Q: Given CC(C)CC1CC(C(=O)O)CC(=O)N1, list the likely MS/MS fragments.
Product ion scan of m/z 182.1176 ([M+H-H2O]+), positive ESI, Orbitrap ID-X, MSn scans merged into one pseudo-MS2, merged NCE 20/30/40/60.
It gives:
> 41.038;0.243 C3H5+
> 55.054;0.411 C4H7+
> 67.054;0.215 C5H7+
> 69.070;0.697 C5H9+
> 72.044;0.141 C3H6NO+
> 93.057;0.195 C6H7N+
> 95.085;0.233 C7H11+
> 96.044;0.156 C5H6NO+
> 136.112;0.277 C9H14N+
> 137.096;0.169 C9H13O+
> 138.091;0.175 C8H12NO+
> 140.070;0.108 C7H10NO2+
> 154.122;0.380 C9H16NO+
> 164.107;0.204 C10H14NO+
> 165.091;0.318 C10H13O2+
> 182.117;1.000 C10H16NO2+
